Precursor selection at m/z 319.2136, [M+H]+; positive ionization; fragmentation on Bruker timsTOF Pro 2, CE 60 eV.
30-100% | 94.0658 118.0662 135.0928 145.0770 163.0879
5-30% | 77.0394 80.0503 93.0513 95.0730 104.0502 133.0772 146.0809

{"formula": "C17H26N4O2", "smiles": "Cc1ncc(C(=O)N2CCC3OCCN(C)C3C2)c(C(C)C)n1"}
